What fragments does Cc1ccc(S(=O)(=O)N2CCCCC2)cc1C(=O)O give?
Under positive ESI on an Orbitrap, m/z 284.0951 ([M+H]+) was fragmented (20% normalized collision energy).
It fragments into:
- > 30 %: 84.081 [C5H10N+]; 85.088 [C5H11N+]; 284.095 [C13H18NO4S+]
- 5–30 %: 123.022; 199.006 [C8H7O4S+]; 209.016; 238.089 [C12H16NO2S+]
- ≤ 5 %: 79.021; 153.055; 224.126
